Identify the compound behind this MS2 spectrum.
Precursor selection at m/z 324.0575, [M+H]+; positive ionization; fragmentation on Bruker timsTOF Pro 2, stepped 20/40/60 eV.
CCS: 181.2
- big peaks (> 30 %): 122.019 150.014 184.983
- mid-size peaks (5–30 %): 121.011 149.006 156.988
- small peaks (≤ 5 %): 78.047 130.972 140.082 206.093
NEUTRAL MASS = 323.0495
PRECURSOR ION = C14H15ClN3O2S+
FRAGMENTS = 184.983 C8H6ClOS+, 156.988 C7H6ClS+, 149.006 C8H5OS+, 122.019 C7H6S+, 121.011 C7H5S+
FORMULA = C14H14ClN3O2S
RDBE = 9
GROUPS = amide; thiophene; aryl chloride
SMILES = O=C(NCc1nc(C2CC2)no1)C1CC1c1ccc(Cl)s1
